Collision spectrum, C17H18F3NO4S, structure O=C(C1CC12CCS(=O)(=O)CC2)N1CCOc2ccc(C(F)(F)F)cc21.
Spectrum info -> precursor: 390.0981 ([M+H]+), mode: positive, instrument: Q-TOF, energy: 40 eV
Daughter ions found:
intense: 93.0703 [C7H9+] | moderate: 91.0547 [C7H7+] 77.0392 159.0482 | faint: 370.0935 [C17H18F2NO4S+] 184.0575
